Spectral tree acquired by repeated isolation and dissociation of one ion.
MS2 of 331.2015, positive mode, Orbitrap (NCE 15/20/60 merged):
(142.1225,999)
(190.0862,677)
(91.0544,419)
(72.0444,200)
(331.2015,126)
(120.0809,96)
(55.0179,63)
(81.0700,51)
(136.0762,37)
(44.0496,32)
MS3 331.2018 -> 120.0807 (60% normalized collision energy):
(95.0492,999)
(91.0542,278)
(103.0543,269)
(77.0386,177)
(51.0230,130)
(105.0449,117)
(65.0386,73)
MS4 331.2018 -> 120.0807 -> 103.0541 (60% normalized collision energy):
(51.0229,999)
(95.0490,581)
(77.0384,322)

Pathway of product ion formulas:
C19H27N2O3+ -(C11H17NO3)-> C8H10N+ -(H3N)-> C8H7+
How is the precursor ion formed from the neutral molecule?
[M+H]+
Best-fit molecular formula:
C19H26N2O3
Candidate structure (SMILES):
C(CNC(=O)Cc1ccccc1)C(=O)N1CCOC2CCCCC21
